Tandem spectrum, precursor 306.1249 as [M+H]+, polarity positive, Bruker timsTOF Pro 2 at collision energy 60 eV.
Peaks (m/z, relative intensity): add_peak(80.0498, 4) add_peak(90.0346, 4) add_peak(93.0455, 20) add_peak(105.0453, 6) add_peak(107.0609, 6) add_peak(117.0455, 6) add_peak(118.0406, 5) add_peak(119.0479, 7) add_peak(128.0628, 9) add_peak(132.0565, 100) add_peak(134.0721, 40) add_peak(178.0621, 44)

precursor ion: C18H16N3O2+
fragments: 178.0621 C8H8N3O2+, 134.0721 C7H8N3+, 132.0565 C7H6N3+, 128.0628 C10H8+, 119.0479 C8H7O+, 118.0406 C6H4N3+, 117.0455 C7H5N2+
formula: C18H15N3O2
rdbe: 13
smiles: C#CC(Cc1ccccc1)OC(=O)c1cnc2c(c1)ncn2C
name: 1-phenylbut-3-yn-2-yl 3-methyl-3H-imidazo[4,5-b]pyridine-6-carboxylate
